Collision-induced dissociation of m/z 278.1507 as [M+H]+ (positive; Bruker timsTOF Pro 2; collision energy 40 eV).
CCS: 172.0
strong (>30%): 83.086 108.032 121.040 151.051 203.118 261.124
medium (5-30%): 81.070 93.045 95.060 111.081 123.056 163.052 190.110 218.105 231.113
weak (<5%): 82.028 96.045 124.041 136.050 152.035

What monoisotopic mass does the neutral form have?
277.1426
Calculated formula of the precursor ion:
C14H20N3O3+
Propose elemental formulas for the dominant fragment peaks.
261.124 C14H17N2O3+; 231.113 C13H15N2O2+; 218.105 C12H14N2O2+; 203.118 C12H15N2O+; 151.051 C7H7N2O2+; 121.040 C6H5N2O+; 108.032 C5H4N2O+; 83.086 C6H11+
Formula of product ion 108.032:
C5H4N2O+
Which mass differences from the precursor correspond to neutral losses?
H3N (ammonia) to 261.124
What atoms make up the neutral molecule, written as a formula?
C14H19N3O3
Compute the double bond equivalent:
7
Substructure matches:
amide, methoxy, pyridine
Structure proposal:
COc1ncc(NC(=O)C2CCCCC2)cc1C(N)=O
Identify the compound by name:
5-cyclohexaneamido-2-methoxypyridine-3-carboxamide
